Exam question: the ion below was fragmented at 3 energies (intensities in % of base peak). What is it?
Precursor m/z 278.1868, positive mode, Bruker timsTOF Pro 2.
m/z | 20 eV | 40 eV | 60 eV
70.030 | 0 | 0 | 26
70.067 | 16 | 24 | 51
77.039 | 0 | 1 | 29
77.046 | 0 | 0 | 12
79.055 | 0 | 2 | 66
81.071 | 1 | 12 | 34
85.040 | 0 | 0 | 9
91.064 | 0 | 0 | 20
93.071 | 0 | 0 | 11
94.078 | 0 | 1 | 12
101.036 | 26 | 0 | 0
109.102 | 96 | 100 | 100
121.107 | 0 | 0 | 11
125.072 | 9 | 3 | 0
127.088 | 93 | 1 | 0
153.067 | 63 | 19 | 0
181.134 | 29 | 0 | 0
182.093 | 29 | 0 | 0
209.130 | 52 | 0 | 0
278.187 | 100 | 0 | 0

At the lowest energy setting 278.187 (C15H24N3O2+) is the base peak; at the highest, 109.102 (C8H13+) is.
ADDUCT	[M+H]+
FRAGMENTS	209.130 C11H17N2O2+; 182.093 C8H12N3O2+; 181.134 C10H17N2O+; 153.067 C7H9N2O2+; 127.088 C6H11N2O+; 109.102 C8H13+; 101.036 C3H5N2O2+; 94.078 C7H10+
FORMULA	C15H23N3O2
SMILES	O=C(NC1CC12CCCCC2)N1CC(=O)N(C2CC2)C1
